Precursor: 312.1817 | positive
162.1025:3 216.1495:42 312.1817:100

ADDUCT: [M+H]+
FORMULA: C17H21N5O
FRAGMENTS: 216.1495 C13H18N3+
SMILES: C1CC1c1nccc(N2CCCC(COc3ncccn3)C2)n1
INSTRUMENT: Orbitrap ID-X
COLLISION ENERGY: 20% (normalized)
